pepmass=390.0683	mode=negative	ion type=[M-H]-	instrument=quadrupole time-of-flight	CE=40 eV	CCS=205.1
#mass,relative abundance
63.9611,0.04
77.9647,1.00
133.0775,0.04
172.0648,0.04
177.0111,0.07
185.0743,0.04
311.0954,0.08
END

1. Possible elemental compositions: C17H18N3O4PS (0.0 ppm), C16H20ClF2N3S2 (+0.1 ppm), C18H18ClN3O3S (-0.4 ppm), C18H18Cl2F3NO (+9.8 ppm); 173 CHNOPSFCl formulas within 10 ppm
2. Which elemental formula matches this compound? C18H18ClN3O3S
3. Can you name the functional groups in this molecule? amide; aniline nitrogen; sulfonamide; benzene ring; aryl chloride
4. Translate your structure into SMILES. C1CN(S(N)(=O)=O)c2cc(NC(=O)C3CC3c3cccc(Cl)c3)ccc21
5. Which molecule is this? rac-(1R,2R)-2-(3-chlorophenyl)-N-(1-sulfamoyl-2,3-dihydro-1H-indol-6-yl)cyclopropane-1-carboxamide
